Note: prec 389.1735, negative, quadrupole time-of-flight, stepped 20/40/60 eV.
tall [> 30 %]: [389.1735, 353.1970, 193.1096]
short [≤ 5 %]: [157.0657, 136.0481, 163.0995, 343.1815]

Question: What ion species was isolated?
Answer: [M+Cl]-
Question: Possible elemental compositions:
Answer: C13H23FN10O (+0.2 ppm), C13H31N4O5P (+2.5 ppm), C20H26N4O2 (-4.2 ppm); 38 CHNOPSFCl formulas within 10 ppm
Question: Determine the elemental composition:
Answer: C20H26N4O2
Question: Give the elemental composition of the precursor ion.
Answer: C20H26ClN4O2-
Question: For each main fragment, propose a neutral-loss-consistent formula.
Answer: 353.1970 C20H25N4O2-; 193.1096 C9H13N4O-
Question: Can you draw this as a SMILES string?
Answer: Cc1ccc(CCC(=O)NC2CCOCC2Nc2ccncn2)c(C)c1
